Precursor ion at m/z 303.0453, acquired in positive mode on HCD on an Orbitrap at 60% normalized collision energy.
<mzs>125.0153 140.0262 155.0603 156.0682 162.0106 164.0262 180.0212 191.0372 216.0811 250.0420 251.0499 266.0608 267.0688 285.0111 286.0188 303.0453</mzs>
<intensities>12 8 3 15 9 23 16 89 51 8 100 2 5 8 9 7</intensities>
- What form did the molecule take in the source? [M+H]+
- Peak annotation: 286.0188 C16H10Cl2N+, 251.0499 C16H10ClN+, 216.0811 C16H10N+, 191.0372 C10H8ClN2+, 164.0262 C9H7ClN+, 162.0106 C9H5ClN+, 156.0682 C10H8N2+, 125.0153 C7H6Cl+
- Molecular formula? C16H12Cl2N2
- Library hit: 7-chloro-3-(4-chlorobenzyl)-2-quinolinamine
- 2D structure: Nc1nc2cc(Cl)ccc2cc1Cc1ccc(Cl)cc1
